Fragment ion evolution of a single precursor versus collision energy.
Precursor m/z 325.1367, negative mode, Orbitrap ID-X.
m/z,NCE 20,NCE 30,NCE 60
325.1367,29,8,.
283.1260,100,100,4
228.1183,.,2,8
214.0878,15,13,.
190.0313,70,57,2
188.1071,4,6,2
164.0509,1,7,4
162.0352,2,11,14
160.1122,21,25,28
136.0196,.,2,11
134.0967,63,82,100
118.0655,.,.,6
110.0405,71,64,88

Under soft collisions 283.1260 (C17H16FN2O-) leads; under hard collisions 134.0967 (C9H12N-) leads.
Adduct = [M-H]-
Fragments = 283.1260 C17H16FN2O-, 214.0878 C13H12NO2-, 190.0313 C10H5FNO2-, 160.1122 C11H14N-, 134.0967 C9H12N-, 110.0405 C6H5FN-
Formula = C19H19FN2O2
Smiles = CC(C)c1ccc(NC2CC(=O)N(c3ccc(F)cc3)C2=O)cc1
